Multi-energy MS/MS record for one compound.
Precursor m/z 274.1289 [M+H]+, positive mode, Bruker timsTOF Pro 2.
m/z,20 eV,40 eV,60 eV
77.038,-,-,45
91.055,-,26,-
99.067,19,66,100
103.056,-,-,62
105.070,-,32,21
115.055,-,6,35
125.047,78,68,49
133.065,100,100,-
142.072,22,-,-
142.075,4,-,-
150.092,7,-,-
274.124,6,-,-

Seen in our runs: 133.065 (C9H9O+) tops the low-energy scan, 99.067 (C3H7N4+) tops the high-energy scan.
Question: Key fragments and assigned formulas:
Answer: 142.072 C4H8N5O+; 133.065 C9H9O+; 125.047 C4H5N4O+; 115.055 C9H7+; 105.070 C8H9+; 103.056 C8H7+; 99.067 C3H7N4+; 91.055 C7H7+
Question: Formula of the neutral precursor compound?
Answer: C13H15N5O2
Question: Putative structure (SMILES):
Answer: c1cccc2c1CC(O)C2NC(=O)Nc1ncnn1C
